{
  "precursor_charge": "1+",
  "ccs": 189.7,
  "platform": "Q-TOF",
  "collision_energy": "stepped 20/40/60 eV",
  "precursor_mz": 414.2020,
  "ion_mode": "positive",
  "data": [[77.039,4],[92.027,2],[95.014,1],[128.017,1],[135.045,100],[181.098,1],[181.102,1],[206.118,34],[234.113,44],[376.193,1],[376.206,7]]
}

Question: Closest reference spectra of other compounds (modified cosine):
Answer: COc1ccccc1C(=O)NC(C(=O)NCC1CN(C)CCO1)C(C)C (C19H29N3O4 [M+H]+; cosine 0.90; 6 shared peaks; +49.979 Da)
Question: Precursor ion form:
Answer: [M+H]+
Question: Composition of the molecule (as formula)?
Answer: C22H27N3O5
Question: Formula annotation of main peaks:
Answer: 234.113 C13H16NO3+, 206.118 C12H16NO2+, 135.045 C8H7O2+
Question: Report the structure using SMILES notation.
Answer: COc1ccccc1C(=O)NC(C(=O)N1CCN(C(=O)c2ccco2)CC1)C(C)C
